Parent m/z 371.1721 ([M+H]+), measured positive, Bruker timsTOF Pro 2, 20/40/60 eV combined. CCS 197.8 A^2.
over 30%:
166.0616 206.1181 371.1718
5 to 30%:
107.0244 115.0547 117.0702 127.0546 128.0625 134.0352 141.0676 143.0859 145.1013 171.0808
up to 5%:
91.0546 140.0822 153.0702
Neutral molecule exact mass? 370.1641. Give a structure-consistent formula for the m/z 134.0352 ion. C6H4N3O+. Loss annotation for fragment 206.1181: C7H7N3O2. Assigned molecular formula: C19H22N4O4. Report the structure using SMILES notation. COCc1cc(NC(=O)N2CCC(c3ccccc3C(=O)O)CC2)ncn1.
